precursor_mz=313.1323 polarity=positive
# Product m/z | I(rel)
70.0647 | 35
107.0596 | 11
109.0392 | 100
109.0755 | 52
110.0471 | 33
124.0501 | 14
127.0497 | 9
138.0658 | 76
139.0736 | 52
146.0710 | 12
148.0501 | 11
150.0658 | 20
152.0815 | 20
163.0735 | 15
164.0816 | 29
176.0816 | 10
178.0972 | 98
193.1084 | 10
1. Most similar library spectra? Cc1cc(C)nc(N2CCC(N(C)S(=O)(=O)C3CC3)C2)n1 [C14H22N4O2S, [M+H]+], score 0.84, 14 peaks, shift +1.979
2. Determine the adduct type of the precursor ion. [M+H]+
3. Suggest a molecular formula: C13H20N4O3S
4. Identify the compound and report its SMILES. COc1ccnc(N2CCC(N(C)S(=O)(=O)C3CC3)C2)n1
5. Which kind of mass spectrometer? Orbitrap ID-X
6. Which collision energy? NCE 60
